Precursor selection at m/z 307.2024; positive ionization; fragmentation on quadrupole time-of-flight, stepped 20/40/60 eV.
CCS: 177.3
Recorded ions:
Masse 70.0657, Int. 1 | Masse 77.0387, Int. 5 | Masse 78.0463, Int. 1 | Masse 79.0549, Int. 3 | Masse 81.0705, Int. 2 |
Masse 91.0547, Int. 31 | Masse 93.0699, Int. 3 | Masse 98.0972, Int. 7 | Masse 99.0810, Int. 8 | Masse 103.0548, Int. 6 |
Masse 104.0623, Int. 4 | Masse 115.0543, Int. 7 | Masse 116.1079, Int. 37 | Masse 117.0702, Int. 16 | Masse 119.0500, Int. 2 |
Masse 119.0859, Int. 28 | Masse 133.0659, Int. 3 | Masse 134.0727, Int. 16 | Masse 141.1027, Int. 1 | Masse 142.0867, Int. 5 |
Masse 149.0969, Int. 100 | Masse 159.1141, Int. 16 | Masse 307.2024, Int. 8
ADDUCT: [M+H]+
FORMULA: C17H26N2O3
NAME: 2-(hydroxymethyl)-N-[1-(2-methoxy-5-methylphenyl)ethyl]-2-methylpyrrolidine-1-carboxamide
SMILES: COc1ccc(C)cc1C(C)NC(=O)N1CCCC1(C)CO
